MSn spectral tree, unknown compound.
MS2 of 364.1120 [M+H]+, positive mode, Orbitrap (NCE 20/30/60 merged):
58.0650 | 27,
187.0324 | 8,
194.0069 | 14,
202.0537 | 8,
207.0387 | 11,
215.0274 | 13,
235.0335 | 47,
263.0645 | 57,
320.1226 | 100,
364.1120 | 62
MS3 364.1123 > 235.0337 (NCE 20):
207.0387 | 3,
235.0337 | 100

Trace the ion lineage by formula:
C17H19FN3O3S+ -(C6H11NO2)-> C11H8FN2OS+
Candidate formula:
C17H18FN3O3S
Structure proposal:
CN1CCN(c2c(F)cc3c(=O)c(C(=O)O)cn4c3c2SCC4)CC1
Known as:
Rufloxacin
